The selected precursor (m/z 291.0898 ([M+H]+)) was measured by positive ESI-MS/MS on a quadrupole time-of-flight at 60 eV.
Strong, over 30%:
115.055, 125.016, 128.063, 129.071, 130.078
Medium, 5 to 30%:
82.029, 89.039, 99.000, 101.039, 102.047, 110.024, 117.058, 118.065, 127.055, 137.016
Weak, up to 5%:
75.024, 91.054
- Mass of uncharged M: 290.0822
- Proposed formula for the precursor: C15H16ClN2O2+
- Main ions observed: 129.071 C10H9+; 125.016 C7H6Cl+; 115.055 C9H7+
- Fragment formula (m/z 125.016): C7H6Cl+
- Product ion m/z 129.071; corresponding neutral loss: C5H7ClN2O2
- Notable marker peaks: 125.016 = chlorobenzyl
- Which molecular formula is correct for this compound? C15H15ClN2O2
- What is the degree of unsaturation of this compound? 9
- What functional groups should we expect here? amide; benzene ring; aryl chloride
- Suggested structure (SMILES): O=C(Cc1ccon1)NCC1(c2ccccc2Cl)CC1
